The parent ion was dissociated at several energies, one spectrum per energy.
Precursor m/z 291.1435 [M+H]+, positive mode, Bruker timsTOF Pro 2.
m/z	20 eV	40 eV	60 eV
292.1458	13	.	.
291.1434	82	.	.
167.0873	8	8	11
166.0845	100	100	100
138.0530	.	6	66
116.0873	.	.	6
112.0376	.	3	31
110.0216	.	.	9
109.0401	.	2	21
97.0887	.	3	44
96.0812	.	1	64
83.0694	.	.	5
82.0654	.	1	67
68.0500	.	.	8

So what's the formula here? C12H17F3N4O. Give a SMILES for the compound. Cc1cc(C(=O)NC2CCC(C(F)(F)F)N(C)C2)[nH]n1.
